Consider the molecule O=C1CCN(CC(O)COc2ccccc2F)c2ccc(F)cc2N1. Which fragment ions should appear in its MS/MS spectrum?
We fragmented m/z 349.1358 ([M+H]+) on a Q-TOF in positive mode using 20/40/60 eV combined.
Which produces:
+++ (30-100%)	349.1363 [C18H19F2N2O3+]; 307.1259 [C16H17F2N2O2+]; 178.0910; 151.0674
++ (5-30%)	331.1259 [C18H17F2N2O2+]; 289.1152 [C16H15F2N2O+]; 195.0942; 193.0789; 177.0836; 164.0758; 153.0836; 150.0613; 149.0524; 148.0569; 140.0753; 139.0669 [C7H8FN2+]; 138.0597; 137.0522; 125.0533; 112.0566
